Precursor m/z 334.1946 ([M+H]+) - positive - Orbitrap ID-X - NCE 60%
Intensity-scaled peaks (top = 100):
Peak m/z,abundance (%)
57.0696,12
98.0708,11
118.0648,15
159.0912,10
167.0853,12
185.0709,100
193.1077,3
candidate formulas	C18H27N3OS (-0.5 ppm), C17H29ClFNO2 (+0.7 ppm), C15H25F2N3O3 (+2.8 ppm), C20H28ClNO (+4.1 ppm); 13 CHNOPSFCl formulas within 5 ppm
formula	C18H27N3OS
fragments	118.0648 C8H8N+; 57.0696 C4H9+
smiles	C1CCCC1CC(=O)N1CCN(Cc2nc(C3CC3)cs2)CC1
